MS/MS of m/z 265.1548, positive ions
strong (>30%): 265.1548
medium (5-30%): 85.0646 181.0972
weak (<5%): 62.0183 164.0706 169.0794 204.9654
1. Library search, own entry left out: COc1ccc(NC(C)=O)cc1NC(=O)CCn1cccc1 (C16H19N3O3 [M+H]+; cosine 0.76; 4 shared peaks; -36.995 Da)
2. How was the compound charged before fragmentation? [M+H]+
3. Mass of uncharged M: 264.1474
4. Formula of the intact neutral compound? C14H20N2O3
5. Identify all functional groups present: amide, pyridine
6. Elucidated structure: O=c1cc(C(=O)NC2(C)CCOC2)cc(C(C)C)[nH]1
7. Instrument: Orbitrap ID-X
8. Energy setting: 20% (normalized)
